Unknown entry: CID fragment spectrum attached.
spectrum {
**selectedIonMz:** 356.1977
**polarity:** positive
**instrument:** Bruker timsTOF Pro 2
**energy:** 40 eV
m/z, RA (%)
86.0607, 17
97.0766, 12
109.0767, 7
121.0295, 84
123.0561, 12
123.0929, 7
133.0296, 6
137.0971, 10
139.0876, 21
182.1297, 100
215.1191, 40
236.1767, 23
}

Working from [M+H]+: M = 356.1977 - 1.0073 = 355.1904 Da.
Candidates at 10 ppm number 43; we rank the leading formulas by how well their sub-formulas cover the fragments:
C13H25N9OS +0.4 ppm, 100%
C20H25N3O3 +2.3 ppm, 100%
C14H26N7O2P +5.2 ppm, 100%
Rather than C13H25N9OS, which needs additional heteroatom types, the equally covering C20H25N3O3 is selected (+2.3 ppm, RDBE 10).
Sub-formulas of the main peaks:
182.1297 C9H16N3O+, loss of C11H10O2
139.0876 C7H11N2O+, loss of C13H15NO2
123.0561 C6H7N2O+, loss of C14H19NO2
121.0295 C7H5O2+, loss of C13H21N3O
86.0607 C4H8NO+, loss of C16H18N2O2
Pretty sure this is 4-[2-(cyclopropylmethoxy)benzoyl]-2-(1-ethyl-1H-pyrazol-4-yl)morpholine, C20H25N3O3, SMILES CCn1cc(C2CN(C(=O)c3ccccc3OCC3CC3)CCO2)cn1.
